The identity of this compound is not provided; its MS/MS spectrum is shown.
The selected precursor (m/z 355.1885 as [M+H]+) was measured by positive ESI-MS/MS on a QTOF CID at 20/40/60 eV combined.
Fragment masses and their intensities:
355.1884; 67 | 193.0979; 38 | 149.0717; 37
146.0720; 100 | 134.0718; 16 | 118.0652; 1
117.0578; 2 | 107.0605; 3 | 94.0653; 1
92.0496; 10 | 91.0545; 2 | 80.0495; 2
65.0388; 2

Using [M+H]+, the arithmetic 355.1885 - 1.0073 gives 354.1812 Da for M.
Taking C18H22N6O2 from the 51 candidates at 10 ppm (+2.3 ppm error, RDBE 11).
Main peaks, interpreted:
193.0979 C10H13N2O2+, loss of C8H10N4
149.0717 C8H9N2O+, loss of C10H14N4O
146.0720 C8H8N3+, loss of C10H15N3O2
134.0718 C7H8N3+, loss of C11H15N3O2
107.0605 C6H7N2+, loss of C12H16N4O2
92.0496 C6H6N+, loss of C12H17N5O2
These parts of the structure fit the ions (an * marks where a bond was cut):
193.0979 *C(=O)c1nn(C)c2c1CC(C)OC2C
146.0720 *Cc1nnc2ccc(C)cn12
134.0718 *c1nnc2ccc(C)cn12
Hence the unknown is CC1OC(C)Cc2c(C(=O)NCc3nnc4ccc(C)cn34)nn(C)c21, corresponding to C18H22N6O2.
